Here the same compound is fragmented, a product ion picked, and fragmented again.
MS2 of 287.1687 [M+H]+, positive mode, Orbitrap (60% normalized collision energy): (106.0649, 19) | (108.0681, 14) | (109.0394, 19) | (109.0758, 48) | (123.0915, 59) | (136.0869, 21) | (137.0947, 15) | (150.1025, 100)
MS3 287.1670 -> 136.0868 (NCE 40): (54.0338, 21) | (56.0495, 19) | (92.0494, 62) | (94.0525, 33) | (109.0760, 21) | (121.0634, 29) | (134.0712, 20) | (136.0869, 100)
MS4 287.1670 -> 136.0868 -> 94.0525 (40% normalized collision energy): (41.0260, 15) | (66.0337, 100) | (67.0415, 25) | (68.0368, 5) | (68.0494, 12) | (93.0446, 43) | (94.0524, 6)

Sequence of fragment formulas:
C13H21F2N4O+ -(C6H11F2NO)-> C7H10N3+ -(C2H4N)-> C5H6N2+
- Molecular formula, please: C13H20F2N4O
- Which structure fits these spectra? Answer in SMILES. CCc1cc(N2CCN(CC(F)(F)CO)CC2)ncn1
